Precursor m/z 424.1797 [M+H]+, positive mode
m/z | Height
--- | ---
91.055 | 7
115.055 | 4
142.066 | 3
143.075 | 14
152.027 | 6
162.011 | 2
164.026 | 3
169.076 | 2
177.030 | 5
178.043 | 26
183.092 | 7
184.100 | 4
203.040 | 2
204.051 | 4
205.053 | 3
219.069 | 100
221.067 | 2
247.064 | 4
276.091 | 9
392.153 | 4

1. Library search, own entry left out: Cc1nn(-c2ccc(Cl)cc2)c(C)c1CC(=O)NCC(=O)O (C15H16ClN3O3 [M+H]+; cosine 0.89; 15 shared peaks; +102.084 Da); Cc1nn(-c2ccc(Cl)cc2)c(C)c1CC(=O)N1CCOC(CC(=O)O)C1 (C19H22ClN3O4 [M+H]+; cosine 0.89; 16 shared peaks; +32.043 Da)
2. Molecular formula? C24H26ClN3O2
3. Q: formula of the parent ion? C24H27ClN3O2+
4. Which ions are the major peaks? 276.091 C14H15ClN3O+; 219.069 C12H12ClN2+; 143.075 C10H9N+
5. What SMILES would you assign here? Cc1nn(-c2ccc(Cl)cc2)c(C)c1CC(=O)N1CCC(CO)(c2ccccc2)C1
6. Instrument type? Bruker timsTOF Pro 2
7. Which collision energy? 60 eV
8. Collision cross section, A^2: 210.2
